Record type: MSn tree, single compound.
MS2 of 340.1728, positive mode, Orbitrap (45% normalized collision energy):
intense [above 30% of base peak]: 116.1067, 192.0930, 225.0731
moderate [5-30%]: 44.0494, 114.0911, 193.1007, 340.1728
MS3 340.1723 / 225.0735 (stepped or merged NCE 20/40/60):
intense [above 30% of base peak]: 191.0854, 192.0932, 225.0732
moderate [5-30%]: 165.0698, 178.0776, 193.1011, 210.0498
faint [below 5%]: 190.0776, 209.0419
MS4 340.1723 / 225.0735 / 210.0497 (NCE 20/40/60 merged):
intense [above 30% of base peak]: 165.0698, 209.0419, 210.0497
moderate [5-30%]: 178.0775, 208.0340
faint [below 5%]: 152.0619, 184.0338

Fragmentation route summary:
C21H26NOS+, minus C6H13NO gives C15H13S+, minus CH3 gives C14H10S+
adduct: [M+H]+
formula: C21H25NOS
smiles: Cc1ccc2c(c1)C(OC1CCN(C)CC1)c1ccccc1CS2
